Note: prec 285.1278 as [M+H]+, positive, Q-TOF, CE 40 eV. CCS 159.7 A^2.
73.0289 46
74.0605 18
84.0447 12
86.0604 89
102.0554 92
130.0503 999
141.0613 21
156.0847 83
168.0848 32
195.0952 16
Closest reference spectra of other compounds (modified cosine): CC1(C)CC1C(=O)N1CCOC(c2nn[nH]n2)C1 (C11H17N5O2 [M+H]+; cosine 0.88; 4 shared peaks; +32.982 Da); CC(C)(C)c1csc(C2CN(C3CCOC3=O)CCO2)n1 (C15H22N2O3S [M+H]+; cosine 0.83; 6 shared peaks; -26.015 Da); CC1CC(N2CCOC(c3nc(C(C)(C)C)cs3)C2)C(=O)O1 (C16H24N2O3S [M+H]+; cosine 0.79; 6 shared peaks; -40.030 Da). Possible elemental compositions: C13H20N2O3S (+3.7 ppm), C15H21ClO3 (+9.2 ppm), C14H21O4P (+9.8 ppm); 31 CHNOPSFCl formulas within 10 ppm. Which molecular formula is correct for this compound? C13H20N2O3S. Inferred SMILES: CC(C)(C)c1csc(C2CN(CC(=O)O)CCO2)n1.
